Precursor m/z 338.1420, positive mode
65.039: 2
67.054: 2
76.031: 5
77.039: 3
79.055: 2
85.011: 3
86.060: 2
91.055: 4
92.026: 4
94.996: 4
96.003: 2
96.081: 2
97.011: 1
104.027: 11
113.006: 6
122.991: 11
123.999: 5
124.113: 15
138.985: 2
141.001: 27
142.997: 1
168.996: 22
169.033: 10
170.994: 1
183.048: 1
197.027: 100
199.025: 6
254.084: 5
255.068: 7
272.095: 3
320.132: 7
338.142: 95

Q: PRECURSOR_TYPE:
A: [M+H]+
Q: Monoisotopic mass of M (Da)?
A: 337.1348
Q: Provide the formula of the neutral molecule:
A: C17H23NO4S
Q: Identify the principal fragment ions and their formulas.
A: 197.027 C9H9O3S+, 168.996 C7H5O3S+, 141.001 C6H5O2S+, 124.113 C8H14N+, 104.027 C7H4O+
Q: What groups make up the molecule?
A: amide; sulfone; benzene ring; morpholine
Q: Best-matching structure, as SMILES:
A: CCS(=O)(=O)c1cccc(C(=O)N2CC(C)OC3(CCC3)C2)c1
Q: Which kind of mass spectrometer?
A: Bruker timsTOF Pro 2
Q: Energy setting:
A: 20/40/60 eV combined
Q: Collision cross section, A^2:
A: 181.8
